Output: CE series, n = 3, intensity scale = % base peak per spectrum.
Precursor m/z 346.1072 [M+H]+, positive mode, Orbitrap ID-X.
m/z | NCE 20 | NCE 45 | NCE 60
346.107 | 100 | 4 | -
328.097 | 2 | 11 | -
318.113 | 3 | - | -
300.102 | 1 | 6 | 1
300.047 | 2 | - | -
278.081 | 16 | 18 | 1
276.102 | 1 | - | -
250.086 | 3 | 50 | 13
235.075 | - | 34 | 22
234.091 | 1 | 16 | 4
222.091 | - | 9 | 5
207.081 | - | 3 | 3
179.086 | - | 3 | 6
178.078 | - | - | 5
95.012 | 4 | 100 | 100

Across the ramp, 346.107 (C21H16NO4+) is the base peak at the low end and 95.012 (C5H3O2+) at the high end.
- Fragment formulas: 328.097 C21H14NO3+, 278.081 C17H12NO3+, 250.086 C16H12NO2+, 235.075 C16H11O2+, 234.091 C16H12NO+, 95.012 C5H3O2+
- Best-fit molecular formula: C21H15NO4
- Translate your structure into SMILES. Cc1cc(NC(=O)c2ccco2)ccc1-c1cc2ccccc2oc1=O
- Name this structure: N-[3-methyl-4-(2-oxo-2H-chromen-3-yl)phenyl]-2-furamide
